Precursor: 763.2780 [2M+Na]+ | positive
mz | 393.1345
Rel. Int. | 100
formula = C19H19FN4O3
precursor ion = C38H38F2N8NaO6+
instrument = Bruker timsTOF Pro 2
collision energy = 20/40/60 eV combined
ccs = 269.1
